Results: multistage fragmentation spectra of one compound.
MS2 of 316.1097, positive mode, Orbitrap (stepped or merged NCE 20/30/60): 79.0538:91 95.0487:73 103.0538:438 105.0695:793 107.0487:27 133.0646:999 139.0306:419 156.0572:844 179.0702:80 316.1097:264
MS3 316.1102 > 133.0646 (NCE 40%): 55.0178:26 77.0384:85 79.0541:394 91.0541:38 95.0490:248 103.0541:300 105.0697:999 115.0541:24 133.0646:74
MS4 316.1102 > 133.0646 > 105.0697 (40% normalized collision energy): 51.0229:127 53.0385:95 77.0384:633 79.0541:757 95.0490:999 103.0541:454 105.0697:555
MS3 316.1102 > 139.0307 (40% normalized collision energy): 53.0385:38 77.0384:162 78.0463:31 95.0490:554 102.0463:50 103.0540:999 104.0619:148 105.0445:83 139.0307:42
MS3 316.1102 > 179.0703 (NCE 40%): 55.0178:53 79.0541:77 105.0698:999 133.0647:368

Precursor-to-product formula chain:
C18H19ClNO2+ -(C9H10ClNO)-> C9H9O+ -(CO)-> C8H9+
C18H19ClNO2+ -(C10H11NO2)-> C8H8Cl+
Precursor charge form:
[M+H]+
Composition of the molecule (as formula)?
C18H18ClNO2
Q: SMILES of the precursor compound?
Clc1cccc(CCNC(=O)C2COc3ccccc3C2)c1
